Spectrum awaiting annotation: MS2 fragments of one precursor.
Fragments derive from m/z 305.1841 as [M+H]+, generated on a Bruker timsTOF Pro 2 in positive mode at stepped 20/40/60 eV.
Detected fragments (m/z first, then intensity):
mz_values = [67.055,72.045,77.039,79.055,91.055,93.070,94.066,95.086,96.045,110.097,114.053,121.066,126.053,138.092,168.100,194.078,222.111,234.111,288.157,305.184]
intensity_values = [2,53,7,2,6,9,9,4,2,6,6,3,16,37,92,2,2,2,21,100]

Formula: C15H23F3N2O
Smiles: NC1C2CCC(C2)C1C(=O)N(CCC(F)(F)F)CC1CC1
